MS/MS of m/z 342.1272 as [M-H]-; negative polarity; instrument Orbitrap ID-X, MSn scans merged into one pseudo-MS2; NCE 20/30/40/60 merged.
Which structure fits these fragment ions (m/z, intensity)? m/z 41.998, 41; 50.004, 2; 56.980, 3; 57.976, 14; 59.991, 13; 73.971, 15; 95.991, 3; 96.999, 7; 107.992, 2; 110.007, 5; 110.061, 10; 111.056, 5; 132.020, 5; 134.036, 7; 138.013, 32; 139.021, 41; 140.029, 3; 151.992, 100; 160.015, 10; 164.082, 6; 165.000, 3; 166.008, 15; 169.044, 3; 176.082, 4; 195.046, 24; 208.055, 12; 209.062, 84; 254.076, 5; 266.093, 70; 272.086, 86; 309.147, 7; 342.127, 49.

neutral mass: 343.1354
candidate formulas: C11H18FN9OS (+1.7 ppm), C18H21N3O2S (-2.8 ppm), C9H20F2N7O3P (+3.3 ppm); 31 CHNOPSFCl formulas within 5 ppm
formula: C18H21N3O2S
fragments: 272.086 C14H14N3OS-; 151.992 C5H2N3OS-; 41.998 CNO-
diagnostic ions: 41.998 = cyanate
smiles: Cc1ccc(C(=O)CSc2ccc(NC(=O)C(C)C)nn2)c(C)c1
